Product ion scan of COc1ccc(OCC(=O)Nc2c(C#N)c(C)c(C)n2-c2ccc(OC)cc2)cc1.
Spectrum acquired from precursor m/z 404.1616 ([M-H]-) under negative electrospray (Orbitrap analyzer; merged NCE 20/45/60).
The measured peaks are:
m_z = [108.0210, 123.0445, 160.0508, 241.0971, 252.0770, 331.1317, 346.1553, 404.1606]
relInt = [1000, 225, 288, 46, 78, 94, 48, 703]
annotation = ["", "C7H7O2-", "C8H6N3O-", "C14H13N2O2-", "C14H10N3O2-", "", "C21H20N3O2-", "C23H22N3O4-"]
